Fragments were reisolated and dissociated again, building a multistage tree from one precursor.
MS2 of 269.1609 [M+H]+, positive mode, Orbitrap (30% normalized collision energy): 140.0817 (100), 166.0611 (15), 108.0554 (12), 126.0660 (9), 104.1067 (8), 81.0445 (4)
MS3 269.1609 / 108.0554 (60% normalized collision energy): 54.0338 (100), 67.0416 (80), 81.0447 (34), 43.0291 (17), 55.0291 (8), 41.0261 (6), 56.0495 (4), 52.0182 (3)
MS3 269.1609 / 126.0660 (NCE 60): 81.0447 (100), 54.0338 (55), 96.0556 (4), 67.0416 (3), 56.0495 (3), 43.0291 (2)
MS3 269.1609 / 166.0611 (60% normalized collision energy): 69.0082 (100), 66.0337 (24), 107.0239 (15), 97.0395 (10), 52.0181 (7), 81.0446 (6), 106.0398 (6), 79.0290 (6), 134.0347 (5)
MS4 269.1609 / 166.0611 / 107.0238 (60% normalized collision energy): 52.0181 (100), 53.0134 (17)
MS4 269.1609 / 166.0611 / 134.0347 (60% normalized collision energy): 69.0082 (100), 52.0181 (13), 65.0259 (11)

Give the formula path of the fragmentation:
C12H21N4O3+, minus C7H15NO3 gives C5H6N3+
C12H21N4O3+, minus C7H13NO2 gives C5H8N3O+
C12H21N4O3+, minus C5H13NO gives C7H8N3O2+, minus C2H5NO gives C5H3N2O+
C12H21N4O3+, minus C5H13NO gives C7H8N3O2+, minus CH4O gives C6H4N3O+
Q: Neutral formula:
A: C12H20N4O3
Q: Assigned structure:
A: COCc1ccnc(NC(=O)NC(CO)C(C)C)n1
